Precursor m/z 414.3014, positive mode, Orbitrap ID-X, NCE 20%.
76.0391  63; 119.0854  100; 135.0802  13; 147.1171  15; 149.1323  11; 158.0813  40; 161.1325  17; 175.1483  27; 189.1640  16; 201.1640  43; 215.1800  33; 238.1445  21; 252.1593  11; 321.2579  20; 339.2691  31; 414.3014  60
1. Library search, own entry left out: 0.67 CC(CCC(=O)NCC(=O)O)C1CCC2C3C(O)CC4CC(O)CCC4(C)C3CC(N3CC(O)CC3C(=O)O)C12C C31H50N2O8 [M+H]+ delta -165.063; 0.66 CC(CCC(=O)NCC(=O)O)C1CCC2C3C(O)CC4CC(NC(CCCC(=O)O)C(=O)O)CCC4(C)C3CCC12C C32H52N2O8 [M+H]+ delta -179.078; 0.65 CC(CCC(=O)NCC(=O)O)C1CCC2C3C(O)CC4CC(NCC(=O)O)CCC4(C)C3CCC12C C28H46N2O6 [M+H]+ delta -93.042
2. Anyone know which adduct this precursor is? [M+H-2H2O]+
3. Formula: C26H43NO5
4. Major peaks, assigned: 201.1640 C15H21+; 119.0854 C9H11+; 76.0391 C2H6NO2+
5. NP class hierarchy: Terpenoids > Steroids
6. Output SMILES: O=C(CCC(C)C1CCC2C3C(O)CC4CC(O)CCC4(C)C3CCC12C)NCC(=O)O
